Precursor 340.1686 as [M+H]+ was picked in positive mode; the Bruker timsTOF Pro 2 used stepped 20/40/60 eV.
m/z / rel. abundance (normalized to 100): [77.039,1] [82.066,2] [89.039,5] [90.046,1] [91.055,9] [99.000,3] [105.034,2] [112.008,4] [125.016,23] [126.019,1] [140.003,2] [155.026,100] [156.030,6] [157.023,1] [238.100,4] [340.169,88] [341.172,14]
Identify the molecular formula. C18H26ClNO3. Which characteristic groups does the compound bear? methoxy, tertiary amine, benzene ring, piperidine, aryl chloride. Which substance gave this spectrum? 1-[(2-chloro-5-methoxyphenyl)methyl]-4-(oxan-4-yloxy)piperidine. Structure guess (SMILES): C(c1cc(OC)ccc1Cl)N1CCC(OC2CCOCC2)CC1.
